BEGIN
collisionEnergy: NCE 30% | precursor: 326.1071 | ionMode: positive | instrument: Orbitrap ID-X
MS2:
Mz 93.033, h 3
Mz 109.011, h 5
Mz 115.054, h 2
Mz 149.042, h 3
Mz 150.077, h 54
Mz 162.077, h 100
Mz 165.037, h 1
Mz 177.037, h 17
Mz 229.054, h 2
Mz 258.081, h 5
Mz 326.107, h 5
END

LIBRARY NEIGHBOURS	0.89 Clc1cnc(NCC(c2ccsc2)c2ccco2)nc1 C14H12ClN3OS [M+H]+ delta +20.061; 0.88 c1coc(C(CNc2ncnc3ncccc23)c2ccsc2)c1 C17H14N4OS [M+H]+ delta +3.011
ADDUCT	[M+H]+
FORMULA	C16H15N5OS
SMILES	Cn1cnc2c(NCC(c3ccsc3)c3ccco3)ncnc21
